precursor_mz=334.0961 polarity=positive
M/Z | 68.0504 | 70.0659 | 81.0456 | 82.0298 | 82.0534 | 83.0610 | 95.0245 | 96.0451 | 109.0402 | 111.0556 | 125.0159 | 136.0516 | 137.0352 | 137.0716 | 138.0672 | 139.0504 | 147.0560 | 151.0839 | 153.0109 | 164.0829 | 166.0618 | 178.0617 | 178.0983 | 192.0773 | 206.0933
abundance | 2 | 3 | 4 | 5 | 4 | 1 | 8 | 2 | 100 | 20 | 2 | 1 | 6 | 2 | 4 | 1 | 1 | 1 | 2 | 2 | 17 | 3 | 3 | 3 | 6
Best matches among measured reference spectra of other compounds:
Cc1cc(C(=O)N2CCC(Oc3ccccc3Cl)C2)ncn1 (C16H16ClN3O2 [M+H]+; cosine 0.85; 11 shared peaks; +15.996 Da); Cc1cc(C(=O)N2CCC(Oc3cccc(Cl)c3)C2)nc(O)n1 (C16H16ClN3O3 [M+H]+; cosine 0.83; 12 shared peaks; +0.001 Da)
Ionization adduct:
[M+H]+
What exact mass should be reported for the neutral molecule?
333.0880
Formula:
C16H16ClN3O3
Unsaturation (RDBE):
10
Connectivity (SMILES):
COc1nccc(C(=O)N2CCC(Oc3cccc(Cl)c3)C2)n1
Which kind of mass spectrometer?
Bruker timsTOF Pro 2
CE:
40 eV
CCS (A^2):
173.4
